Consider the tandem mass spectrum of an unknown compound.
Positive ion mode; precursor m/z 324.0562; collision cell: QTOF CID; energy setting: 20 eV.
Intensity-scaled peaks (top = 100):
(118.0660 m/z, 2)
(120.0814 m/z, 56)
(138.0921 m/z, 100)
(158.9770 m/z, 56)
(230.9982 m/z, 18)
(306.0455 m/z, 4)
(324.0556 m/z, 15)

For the [M+H]+ case the neutral comes to 324.0562 - 1.0073 = 323.0489 Da.
Only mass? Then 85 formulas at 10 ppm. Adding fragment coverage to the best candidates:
C10H13NO11 +0.2 ppm, 100%
C12H10FN5O3S +0.3 ppm, 100%
C13H16Cl2FNO3 -0.6 ppm, 100%
C16H15Cl2NO2 +2.9 ppm, 100%
Although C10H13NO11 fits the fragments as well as C16H15Cl2NO2 does, the formula is C16H15Cl2NO2 (+2.9 ppm, RDBE 9).
Working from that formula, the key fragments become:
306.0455 C16H14Cl2NO+, loss of water (H2O)
230.9982 C10H9Cl2O2+, loss of C6H7N
158.9770 C7H5Cl2+, loss of C9H11NO2
138.0921 C8H12NO+, loss of C8H4Cl2O
120.0814 C8H10N+, loss of C8H6Cl2O2
Product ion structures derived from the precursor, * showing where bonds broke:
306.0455 *CCN(C(=O)Cc1c(Cl)cccc1Cl)c1ccccc1
158.9770 *Cc1c(Cl)cccc1Cl
138.0921 *N(CCO)c1ccccc1
120.0814 *CCN(*)c1ccccc1
Final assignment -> 2-(2,6-dichlorophenyl)-N-(2-hydroxyethyl)-N-phenylacetamide, C16H15Cl2NO2, O=C(Cc1c(Cl)cccc1Cl)N(CCO)c1ccccc1
